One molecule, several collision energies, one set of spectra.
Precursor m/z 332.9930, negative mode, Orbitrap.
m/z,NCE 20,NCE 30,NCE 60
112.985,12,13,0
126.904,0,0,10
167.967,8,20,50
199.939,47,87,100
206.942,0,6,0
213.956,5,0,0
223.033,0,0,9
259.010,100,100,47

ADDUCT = [M-H]-
FORMULA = C15H11ClN2OS2
NAME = 2-[(5-chloro-1,3-benzothiazol-2-yl)sulfanyl]-N-phenylacetamide
SMILES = O=C(CSc1nc2cc(Cl)ccc2s1)Nc1ccccc1
